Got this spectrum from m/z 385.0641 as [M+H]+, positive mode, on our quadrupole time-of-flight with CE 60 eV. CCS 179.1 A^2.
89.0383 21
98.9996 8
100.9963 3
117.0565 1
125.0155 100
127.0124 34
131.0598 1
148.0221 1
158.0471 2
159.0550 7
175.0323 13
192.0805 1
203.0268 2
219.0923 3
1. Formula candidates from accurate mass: C17H13ClN6OS (+2.1 ppm), C17H12F4N2O2S (+3.3 ppm), C14H17ClN6OS2 (-6.7 ppm), C24H10F2O3 (-7.8 ppm); 207 CHNOPSFCl formulas within 10 ppm
2. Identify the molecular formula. C17H13ClN6OS
3. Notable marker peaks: 125.0155 = chlorobenzyl
4. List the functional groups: amide, thioether, benzene ring, pyrimidine, aryl chloride
5. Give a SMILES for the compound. O=C(CSc1nc2ccccc2c2nnnn12)NCc1ccccc1Cl
6. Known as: N-[(2-chlorophenyl)methyl]-2-{[1,2,3,4]tetrazolo[1,5-c]quinazolin-5-ylsulfanyl}acetamide
